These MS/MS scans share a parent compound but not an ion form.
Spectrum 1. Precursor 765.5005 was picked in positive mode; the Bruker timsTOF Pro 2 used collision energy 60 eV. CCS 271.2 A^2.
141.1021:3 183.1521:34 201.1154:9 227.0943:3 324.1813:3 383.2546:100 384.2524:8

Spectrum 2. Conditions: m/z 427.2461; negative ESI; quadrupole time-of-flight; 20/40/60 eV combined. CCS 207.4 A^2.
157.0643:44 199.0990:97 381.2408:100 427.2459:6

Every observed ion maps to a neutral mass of 382.2466 from 765.5005 as [2M+H]+; 382.2479 from 427.2461 as [M+HCOO]-.
Predicted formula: C21H30N6O. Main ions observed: from the [2M+H]+ precursor, 383.2546 C21H31N6O+; 201.1154 C11H13N4+; 141.1021 C7H13N2O+. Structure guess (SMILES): n12c(nnc1-c1ccccc1)CN(C(=O)NCC1CCCN(C(C)C)C1)CC2.
